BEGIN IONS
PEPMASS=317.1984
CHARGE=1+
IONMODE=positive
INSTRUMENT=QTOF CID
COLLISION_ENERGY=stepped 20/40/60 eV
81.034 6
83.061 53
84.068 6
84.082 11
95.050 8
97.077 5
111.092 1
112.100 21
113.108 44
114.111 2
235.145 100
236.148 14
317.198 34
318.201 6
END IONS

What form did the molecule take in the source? [M+H]+. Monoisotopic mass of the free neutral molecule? 316.1899. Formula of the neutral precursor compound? C17H24N4O2. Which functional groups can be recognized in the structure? amide; tertiary amine; piperazine; furan; imidazole. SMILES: CCN1CCN(C(=O)CCc2ccoc2)CC1c1nccn1C.
